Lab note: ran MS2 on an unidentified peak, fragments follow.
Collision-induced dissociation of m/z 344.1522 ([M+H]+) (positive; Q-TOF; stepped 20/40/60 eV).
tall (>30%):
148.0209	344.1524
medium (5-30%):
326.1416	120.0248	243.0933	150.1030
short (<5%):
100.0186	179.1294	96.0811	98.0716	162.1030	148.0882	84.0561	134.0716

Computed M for [M+H]+: 344.1522 - 1.0073 = 343.1449
There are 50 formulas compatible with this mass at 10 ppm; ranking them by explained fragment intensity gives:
C17H18FN5O2 +1.4 ppm, 100%
C12H21N7O3S +6.6 ppm, 100%
C16H25NO5S -1.2 ppm, 97%
C14H19F2N5O3 -2.0 ppm, 94%
While C17H18FN5O2 and C12H21N7O3S explain an equal share of the peaks, the assignment goes to C17H18FN5O2 (+1.4 ppm, RDBE 11).
Working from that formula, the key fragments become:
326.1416 C17H17FN5O+, loss of water (H2O)
243.0933 C14H12FN2O+, loss of C3H7N3O
179.1294 C9H15N4+, loss of C8H4FNO2
150.1030 C8H12N3+, loss of C9H7FN2O2
148.0209 C8H3FNO+, loss of C9H16N4O
120.0248 C7H3FN+, loss of C10H16N4O2
100.0186 C7H2N+, loss of C10H17FN4O2
96.0811 C6H10N+, loss of C11H9FN4O2
Proposed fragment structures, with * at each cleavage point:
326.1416 *C1(Cc2nncn2C)CCCN(C(=O)c2ccc(F)c(C#N)c2)C1
243.0933 *CC1(*)CCCN(C(=O)c2ccc(F)c(C#N)c2)C1
179.1294 *N1CCCC(*)(Cc2nncn2C)C1
148.0209 *C(=O)c1ccc(F)c(C#N)c1
Note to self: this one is Cn1cnnc1CC1(O)CCCN(C(=O)c2ccc(F)c(C#N)c2)C1, C17H18FN5O2.
